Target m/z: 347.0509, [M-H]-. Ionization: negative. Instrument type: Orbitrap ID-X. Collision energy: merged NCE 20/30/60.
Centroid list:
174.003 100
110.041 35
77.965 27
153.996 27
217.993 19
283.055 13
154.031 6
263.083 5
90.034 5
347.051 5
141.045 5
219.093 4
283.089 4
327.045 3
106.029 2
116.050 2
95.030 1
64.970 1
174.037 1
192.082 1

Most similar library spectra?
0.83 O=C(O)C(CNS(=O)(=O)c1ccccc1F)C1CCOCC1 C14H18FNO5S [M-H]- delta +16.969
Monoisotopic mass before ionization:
348.0580
Formula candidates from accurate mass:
C16H13FN2O4S (+0.5 ppm), C16H11ClF2N4O (-2.2 ppm), C9H8ClF3N10 (+2.2 ppm); 67 CHNOPSFCl formulas within 5 ppm
Which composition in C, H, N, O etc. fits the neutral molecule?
C16H13FN2O4S
Interpreted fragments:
283.055 C15H11N2O2S-, 217.993 C7H5FNO4S-, 174.003 C6H5FNO2S-, 153.996 C6H4NO2S-, 77.965 NO2S-
Structure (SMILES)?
O=C(O)c1ccc(S(=O)(=O)NCc2cc3ccccc3[nH]2)c(F)c1
